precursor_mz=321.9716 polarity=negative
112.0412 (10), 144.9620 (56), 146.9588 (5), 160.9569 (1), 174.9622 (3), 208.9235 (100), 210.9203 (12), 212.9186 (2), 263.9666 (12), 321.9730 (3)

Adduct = [M-H]-
Formula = C11H11Cl2NO4S
Groups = carboxylic acid, sulfonamide, benzene ring, aryl chloride
Smiles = C=CCN(CC(=O)O)S(=O)(=O)c1cccc(Cl)c1Cl
Instrument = Bruker timsTOF Pro 2
Collision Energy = 20 eV
Ccs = 164.8
